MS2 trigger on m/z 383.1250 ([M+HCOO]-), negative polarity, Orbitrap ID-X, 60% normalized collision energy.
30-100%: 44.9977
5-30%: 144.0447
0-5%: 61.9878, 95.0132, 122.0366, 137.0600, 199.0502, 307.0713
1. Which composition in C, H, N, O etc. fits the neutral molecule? C19H18N2O4
2. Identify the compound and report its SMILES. c1(-c2cncc(CNC(=O)c3cc(OC)cc(OC)c3)c2)ccco1
